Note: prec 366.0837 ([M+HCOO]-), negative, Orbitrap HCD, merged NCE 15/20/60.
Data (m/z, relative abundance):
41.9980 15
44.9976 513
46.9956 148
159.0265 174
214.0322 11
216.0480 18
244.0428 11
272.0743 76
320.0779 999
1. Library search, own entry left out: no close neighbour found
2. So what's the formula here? C16H19NO2S2
3. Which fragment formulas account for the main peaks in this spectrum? 320.0779 C16H18NO2S2-, 272.0743 C15H14NO2S-, 159.0265 C10H7S-, 46.9956 CH3S-
4. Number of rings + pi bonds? 8
5. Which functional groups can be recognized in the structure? amide; alcohol; thioether; benzene ring; thiophene
6. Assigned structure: CSCCC(O)CNC(=O)c1ccc(-c2ccsc2)cc1
7. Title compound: N-[2-hydroxy-4-(methylsulfanyl)butyl]-4-(thiophen-3-yl)benzamide
